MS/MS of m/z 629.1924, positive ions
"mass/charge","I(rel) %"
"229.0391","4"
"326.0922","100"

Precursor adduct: [2M+Na]+. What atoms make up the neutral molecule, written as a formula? C15H14FN3O3. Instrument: Bruker timsTOF Pro 2. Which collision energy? 20/40/60 eV combined. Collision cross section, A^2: 233.8.
